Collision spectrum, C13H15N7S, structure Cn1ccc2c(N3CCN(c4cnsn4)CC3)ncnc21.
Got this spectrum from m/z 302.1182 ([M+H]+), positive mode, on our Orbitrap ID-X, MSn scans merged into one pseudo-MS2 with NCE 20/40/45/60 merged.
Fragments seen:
peak_mz|RA|Annotation
44.049|8|C2H6N+
62.018|2|
69.045|2|
78.034|5|
105.045|14|
107.060|3|
128.027|6|C4H6N3S+
132.055|27|C7H6N3+
175.098|100|C9H11N4+
201.113|6|C11H13N4+
302.118|65|C13H16N7S+
